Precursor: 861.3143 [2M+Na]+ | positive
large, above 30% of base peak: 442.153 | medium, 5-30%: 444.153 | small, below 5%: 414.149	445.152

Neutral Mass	419.1627
Formula	C19H25N5O4S
Instrument	Bruker timsTOF Pro 2
Collision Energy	40 eV
Ccs	274.3
